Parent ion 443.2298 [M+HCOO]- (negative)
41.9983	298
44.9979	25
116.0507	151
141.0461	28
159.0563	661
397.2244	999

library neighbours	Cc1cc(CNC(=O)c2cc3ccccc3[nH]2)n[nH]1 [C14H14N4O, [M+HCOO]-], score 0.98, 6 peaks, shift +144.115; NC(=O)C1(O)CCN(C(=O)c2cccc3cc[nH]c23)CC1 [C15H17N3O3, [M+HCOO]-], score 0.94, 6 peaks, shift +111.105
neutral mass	398.2318
formula	C22H30N4O3
precursor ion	C23H31N4O5-
fragments	397.2244 C22H29N4O3-, 159.0563 C9H7N2O-, 116.0507 C8H6N-, 41.9983 CNO-
neutral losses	CH2O2 (formic acid from the adduct) to 397.2244
rdbe	10
smiles	CC1(O)CCN(C2CCN(C(=O)CCNC(=O)c3cc4ccccc4[nH]3)CC2)C1
instrument	Orbitrap ID-X
collision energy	merged NCE 15/20/60
